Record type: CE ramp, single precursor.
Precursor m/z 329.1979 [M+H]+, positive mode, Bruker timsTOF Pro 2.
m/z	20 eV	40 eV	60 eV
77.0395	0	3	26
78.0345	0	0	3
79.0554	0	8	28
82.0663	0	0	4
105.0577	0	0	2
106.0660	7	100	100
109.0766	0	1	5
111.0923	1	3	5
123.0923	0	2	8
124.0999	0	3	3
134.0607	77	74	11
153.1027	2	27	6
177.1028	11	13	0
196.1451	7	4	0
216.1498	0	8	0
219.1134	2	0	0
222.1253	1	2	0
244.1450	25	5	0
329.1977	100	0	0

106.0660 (C7H8N+) becomes the base peak at high energy, while 329.1977 (C18H25N4O2+) holds that role at low energy.
FRAGMENTS	177.1028 C10H13N2O+; 153.1027 C8H13N2O+; 134.0607 C8H8NO+; 106.0660 C7H8N+; 77.0395 C6H5+
FORMULA	C18H24N4O2
SMILES	Cc1nn(C)c(C)c1C1COCCN1C(=O)c1cc[nH]c1C1CC1
